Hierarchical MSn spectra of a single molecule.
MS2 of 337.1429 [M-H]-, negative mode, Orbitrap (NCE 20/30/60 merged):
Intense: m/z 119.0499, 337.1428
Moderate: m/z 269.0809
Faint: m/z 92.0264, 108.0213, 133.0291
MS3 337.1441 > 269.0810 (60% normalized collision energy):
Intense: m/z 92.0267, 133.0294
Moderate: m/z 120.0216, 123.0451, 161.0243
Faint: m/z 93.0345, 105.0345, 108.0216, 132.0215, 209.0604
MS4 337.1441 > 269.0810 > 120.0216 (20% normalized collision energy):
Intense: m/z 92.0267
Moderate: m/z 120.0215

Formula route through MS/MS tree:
C21H21O4- -(C5H8)-> C16H13O4- -(C9H9O2)-> C7H4O2-
Identify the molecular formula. C21H22O4. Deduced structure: c12cc(CC=C(C)C)c(OC)cc1OC(c1ccc(O)cc1)CC2=O. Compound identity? Bavachinin.
